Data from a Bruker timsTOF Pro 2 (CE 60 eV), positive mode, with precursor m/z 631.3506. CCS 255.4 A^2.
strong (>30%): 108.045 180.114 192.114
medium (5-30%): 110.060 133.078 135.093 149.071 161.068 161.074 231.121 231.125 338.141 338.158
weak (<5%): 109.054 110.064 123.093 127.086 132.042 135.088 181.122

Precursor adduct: [2M+H]+. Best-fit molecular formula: C16H21N5O2. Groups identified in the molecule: amide; lactam; pyrazole. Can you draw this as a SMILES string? Cc1cc[nH]c1C(=O)NCC1CC(=O)N(C)C1c1cnn(C)c1.
